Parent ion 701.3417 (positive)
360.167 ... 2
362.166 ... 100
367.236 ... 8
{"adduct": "[2M+Na]+", "neutral_mass": "339.1758", "formula": "C17H23F2N3O2", "instrument": "Bruker timsTOF Pro 2", "collision_energy": "20 eV", "ccs": "265.2"}
